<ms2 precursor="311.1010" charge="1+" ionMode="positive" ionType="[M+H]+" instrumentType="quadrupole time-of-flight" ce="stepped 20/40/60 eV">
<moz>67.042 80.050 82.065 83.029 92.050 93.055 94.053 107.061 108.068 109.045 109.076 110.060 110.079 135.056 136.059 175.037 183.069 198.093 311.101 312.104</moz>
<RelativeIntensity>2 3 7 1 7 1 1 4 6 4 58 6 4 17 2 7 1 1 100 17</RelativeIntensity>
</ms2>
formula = C15H13F3N2O2
name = N-(4-methylpyridin-3-yl)-2-[3-(trifluoromethoxy)phenyl]acetamide
smiles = FC(F)(F)Oc1cccc(CC(=O)Nc2cnccc2C)c1
